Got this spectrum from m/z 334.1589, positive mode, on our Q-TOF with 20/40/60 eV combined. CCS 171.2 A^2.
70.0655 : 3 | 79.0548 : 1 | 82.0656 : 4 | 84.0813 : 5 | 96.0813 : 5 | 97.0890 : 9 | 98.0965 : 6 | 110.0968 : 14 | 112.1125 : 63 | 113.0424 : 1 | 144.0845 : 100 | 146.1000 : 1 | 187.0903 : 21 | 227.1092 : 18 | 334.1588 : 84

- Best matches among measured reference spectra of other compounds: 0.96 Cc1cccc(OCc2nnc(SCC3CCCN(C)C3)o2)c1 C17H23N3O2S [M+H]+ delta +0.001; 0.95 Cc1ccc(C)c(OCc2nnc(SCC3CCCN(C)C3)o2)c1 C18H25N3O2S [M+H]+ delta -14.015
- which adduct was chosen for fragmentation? [M+H]+
- What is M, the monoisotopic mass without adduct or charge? 333.1511
- Candidate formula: C17H23N3O2S
- Annotated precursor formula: C17H24N3O2S+
- Substructures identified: tertiary amine; thioether; benzene ring; piperidine
- Inferred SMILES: Cc1ccc(OCc2nnc(SCC3CCCN(C)C3)o2)cc1
